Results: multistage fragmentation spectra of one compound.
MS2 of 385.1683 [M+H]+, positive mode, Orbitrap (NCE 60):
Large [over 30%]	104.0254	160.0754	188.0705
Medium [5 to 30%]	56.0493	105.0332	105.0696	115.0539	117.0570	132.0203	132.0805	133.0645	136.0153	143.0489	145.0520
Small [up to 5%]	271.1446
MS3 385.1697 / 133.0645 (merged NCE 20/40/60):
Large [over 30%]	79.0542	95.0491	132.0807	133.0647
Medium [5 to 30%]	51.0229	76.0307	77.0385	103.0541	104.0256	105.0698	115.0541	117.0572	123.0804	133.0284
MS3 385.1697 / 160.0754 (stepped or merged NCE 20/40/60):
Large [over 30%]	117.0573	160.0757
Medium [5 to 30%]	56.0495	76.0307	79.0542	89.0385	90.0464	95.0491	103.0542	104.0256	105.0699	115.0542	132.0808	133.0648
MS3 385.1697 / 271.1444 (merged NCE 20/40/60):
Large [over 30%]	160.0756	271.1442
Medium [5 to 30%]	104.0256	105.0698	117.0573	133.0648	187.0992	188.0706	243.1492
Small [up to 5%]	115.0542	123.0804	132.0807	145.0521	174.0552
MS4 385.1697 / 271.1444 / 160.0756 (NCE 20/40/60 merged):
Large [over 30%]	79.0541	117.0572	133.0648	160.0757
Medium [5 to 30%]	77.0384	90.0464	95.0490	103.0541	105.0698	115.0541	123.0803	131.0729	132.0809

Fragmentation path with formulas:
C20H25N4O2S+, minus C10H15N3OS gives C10H10NO+
C20H25N4O2S+, minus C4H6N2S gives C16H19N2O2+, minus C6H9NO gives C10H10NO+
Which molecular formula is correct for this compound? C20H24N4O2S
Putative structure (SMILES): c1(N2CCN(C(=O)c3ccc(C(=O)NC4CC4)cc3)CC2C)nc(C)cs1
